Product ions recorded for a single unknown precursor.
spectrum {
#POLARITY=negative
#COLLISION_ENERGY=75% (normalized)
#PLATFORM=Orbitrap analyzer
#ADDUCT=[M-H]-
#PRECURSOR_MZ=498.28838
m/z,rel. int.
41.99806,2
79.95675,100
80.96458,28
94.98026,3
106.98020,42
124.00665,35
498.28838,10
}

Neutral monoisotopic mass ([M-H]-): 498.28838 + 1.0073 = 499.2957 Da
Of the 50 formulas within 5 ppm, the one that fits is C26H45NO6S (-2.2 ppm, RDBE 5).
Reading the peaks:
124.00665 C2H6NO3S-, loss of C24H38O3; taurine
106.98020 C2H3O3S-, loss of C24H41NO3
80.96458 HO3S-, loss of C26H43NO3
79.95675 O3S-, loss of C26H44NO3; SO3 radical anion
Matched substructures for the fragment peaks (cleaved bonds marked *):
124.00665 *NCCS(=O)(=O)O
106.98020 *CCS(=O)(=O)O
80.96458 *S(=O)(=O)O
79.95675 *S(=O)(=O)O
ID: C1C(O)CCC2(C)C1CC(O)C1C2CCC2(C)C(C(C)CCC(=O)NCCS(=O)(=O)O)CCC12  FORMULA: C26H45NO6S
To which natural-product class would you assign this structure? Terpenoids; Steroids; Cholane steroids
The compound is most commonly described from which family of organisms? Hominidae
